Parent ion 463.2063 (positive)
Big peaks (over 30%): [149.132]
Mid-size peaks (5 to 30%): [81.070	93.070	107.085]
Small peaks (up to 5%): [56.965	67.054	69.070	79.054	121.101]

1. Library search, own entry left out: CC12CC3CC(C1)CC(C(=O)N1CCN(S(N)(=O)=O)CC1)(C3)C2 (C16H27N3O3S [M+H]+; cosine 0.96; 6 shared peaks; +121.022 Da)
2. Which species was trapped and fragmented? [M+H]+
3. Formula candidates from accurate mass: C24H31FN2O4S (+0.4 ppm), C23H33ClF2O5 (+1.2 ppm), C20H34ClF3O6 (-1.2 ppm), C18H37Cl2FN4O2S (-1.7 ppm), C16H35N2O11P (+2.5 ppm); 106 CHNOPSFCl formulas within 5 ppm
4. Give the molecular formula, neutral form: C24H31FN2O4S
5. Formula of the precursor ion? C24H32FN2O4S+
6. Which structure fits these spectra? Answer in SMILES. O=C(NS(=O)(=O)N1CCC1)c1cc(C2CC2)c(OCC23CC4CC(CC(C4)C2)C3)cc1F
7. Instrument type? Orbitrap ID-X
8. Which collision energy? NCE 60
